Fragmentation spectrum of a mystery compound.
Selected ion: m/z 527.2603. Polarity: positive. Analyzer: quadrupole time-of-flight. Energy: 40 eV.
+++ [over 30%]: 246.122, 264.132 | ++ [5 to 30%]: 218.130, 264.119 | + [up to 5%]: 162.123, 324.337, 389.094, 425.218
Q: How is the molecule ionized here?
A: [2M+H]+
Q: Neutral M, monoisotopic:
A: 263.1270
Q: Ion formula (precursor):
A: C26H35N6O6+
Q: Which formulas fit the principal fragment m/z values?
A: 264.132 C13H18N3O3+, 246.122 C13H16N3O2+, 218.130 C12H16N3O+
Q: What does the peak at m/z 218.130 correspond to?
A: C12H16N3O+
Q: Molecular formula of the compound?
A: C13H17N3O3
Q: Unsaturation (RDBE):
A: 7
Q: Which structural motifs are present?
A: carboxylic acid, amide, piperidine
Q: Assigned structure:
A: C1(C)(C(=O)O)CCCN(C(=O)c2ccc(C)nn2)C1
